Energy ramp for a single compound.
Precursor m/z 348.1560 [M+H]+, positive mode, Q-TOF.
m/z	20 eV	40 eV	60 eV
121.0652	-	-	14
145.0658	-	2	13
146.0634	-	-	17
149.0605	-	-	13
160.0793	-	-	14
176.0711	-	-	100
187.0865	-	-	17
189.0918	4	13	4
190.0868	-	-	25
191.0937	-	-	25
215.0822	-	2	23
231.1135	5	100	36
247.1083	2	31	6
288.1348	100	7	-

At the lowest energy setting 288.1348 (C15H18N3O3+) is the base peak; at the highest, 176.0711 (C10H10NO2+) is.
Q: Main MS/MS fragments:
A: 288.1348 C15H18N3O3+; 190.0868 C11H12NO2+; 189.0918 C12H13O2+; 176.0711 C10H10NO2+; 149.0605 C9H9O2+; 145.0658 C10H9O+; 121.0652 C8H9O+
Q: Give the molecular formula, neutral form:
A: C17H21N3O5
Q: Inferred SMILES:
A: COc1cc2c(cc1OC)C(CC(=O)O)N(Cc1nonc1C)CC2
